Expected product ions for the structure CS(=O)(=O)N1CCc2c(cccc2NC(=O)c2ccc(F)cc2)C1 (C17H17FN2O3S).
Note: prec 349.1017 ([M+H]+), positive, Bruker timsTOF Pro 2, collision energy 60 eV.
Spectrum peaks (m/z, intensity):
74.0154 (5) (C6H2+)
75.0233 (12) (C6H3+)
95.0298 (91) (C6H4F+)
103.0543 (2) (C8H7+)
115.0555 (2)
117.0578 (3) (C8H7N+)
123.0249 (100) (C7H4FO+)
128.0498 (8) (C9H6N+)
130.0660 (11)
132.0814 (10)
145.0769 (13)
212.0872 (2) (C14H11FN+)
224.0871 (4) (C15H11FN+)
